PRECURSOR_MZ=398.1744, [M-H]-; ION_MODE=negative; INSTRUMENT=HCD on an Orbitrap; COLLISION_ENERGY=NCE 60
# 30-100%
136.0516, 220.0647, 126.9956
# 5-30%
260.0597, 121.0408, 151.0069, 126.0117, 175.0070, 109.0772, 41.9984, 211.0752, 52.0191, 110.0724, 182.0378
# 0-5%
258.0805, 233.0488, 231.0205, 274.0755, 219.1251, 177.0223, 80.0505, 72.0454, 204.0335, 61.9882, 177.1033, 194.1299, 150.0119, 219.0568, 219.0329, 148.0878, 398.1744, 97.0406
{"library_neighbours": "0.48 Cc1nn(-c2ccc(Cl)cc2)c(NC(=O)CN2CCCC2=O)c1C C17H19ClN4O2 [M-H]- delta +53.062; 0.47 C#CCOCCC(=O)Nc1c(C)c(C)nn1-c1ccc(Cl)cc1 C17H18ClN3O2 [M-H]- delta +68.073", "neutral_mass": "399.1826", "formula": "C21H26ClN5O", "fragments": "260.0597 C13H11ClN3O-; 220.0647 C11H11ClN3-; 136.0516 C6H6N3O-", "rdbe": "11", "smiles": "Cc1nn(-c2ccc(Cl)cc2)c(NC(=O)C(C)Cc2c(C)nn(C)c2C)c1C"}
